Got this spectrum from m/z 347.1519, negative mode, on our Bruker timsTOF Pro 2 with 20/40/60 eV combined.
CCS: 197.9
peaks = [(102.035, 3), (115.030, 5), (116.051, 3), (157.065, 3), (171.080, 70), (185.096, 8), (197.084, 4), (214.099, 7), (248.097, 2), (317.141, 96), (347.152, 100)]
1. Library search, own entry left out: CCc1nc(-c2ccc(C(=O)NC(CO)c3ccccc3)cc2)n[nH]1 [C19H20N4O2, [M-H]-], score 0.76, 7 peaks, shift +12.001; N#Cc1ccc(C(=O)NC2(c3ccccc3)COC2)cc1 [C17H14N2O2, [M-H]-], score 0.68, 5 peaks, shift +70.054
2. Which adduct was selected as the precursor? [M-H]-
3. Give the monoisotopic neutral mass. 348.1586
4. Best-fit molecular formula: C20H20N4O2
5. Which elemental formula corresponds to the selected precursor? C20H19N4O2-
6. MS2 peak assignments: 317.141 C19H17N4O-, 197.084 C11H9N4-, 116.051 C8H6N-
7. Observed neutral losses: CH2O (formaldehyde) to 317.141
8. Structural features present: amide; benzene ring
9. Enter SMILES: CCc1nc(-c2ccc(C(=O)NC3(c4ccccc4)COC3)cc2)n[nH]1
